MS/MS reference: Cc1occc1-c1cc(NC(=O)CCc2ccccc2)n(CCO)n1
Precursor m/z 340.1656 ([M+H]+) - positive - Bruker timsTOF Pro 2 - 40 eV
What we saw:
Dominant (over 30%): 91.0546 [C7H7+] / 208.1086 [C10H14N3O2+] / 105.0702 [C8H9+] / 177.0916
Intermediate (5 to 30%): 164.0824 [C8H10N3O+] / 180.1139 [C9H14N3O+] / 136.0873 [C7H10N3+] / 190.0974 [C10H12N3O+]
Minor (up to 5%): 119.0611 [C7H7N2+] / 99.0443 / 147.0563 [C8H7N2O+] / 133.0649 [C9H9O+] / 79.0539 [C6H7+] / 77.0384 [C6H5+]
